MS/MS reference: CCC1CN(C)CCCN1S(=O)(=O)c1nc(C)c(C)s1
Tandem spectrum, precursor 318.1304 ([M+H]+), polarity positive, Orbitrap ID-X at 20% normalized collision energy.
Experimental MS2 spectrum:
big peaks [>30%]: [318.1305]
mid-size peaks [5-30%]: [114.0372, 141.1386, 205.1006]
small peaks [<5%]: [58.0651, 70.0650, 100.1120]
